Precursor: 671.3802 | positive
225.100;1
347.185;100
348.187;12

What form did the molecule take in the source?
[2M+Na]+
Predicted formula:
C19H24N4O
Name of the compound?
N-[1-(1,3-dimethyl-1H-pyrazol-4-yl)ethyl]-1-propyl-1H-indole-2-carboxamide
Output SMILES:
CCCn1c(C(=O)NC(C)c2cn(C)nc2C)cc2ccccc21
MS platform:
Bruker timsTOF Pro 2
Energy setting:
20/40/60 eV combined
CCS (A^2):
249.1
